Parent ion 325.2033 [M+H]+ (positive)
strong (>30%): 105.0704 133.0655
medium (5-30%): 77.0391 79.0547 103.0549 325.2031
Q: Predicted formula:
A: C19H24N4O
Q: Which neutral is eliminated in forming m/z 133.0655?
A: C10H16N4
Q: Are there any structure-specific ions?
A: 77.0391 = phenyl
Q: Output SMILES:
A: Cc1ccc(C(=O)N2CCC(c3n[nH]c(C4CC4)n3)CC2)c(C)c1
Q: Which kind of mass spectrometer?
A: Bruker timsTOF Pro 2
Q: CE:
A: 20/40/60 eV combined
Q: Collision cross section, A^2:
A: 181.0
